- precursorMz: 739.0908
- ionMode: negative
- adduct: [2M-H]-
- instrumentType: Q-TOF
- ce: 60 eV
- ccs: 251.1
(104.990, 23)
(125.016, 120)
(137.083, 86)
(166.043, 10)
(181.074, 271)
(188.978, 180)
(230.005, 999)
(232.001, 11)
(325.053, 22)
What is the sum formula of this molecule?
C14H15ClN4O4S
Main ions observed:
188.978 C7H6ClO2S-; 181.074 C7H9N4O2-; 137.083 C6H9N4-; 125.016 C7H6Cl-
Top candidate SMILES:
C1(C(=O)O)Cn2c(C)nnc2CN1S(=O)(=O)Cc1ccc(Cl)cc1
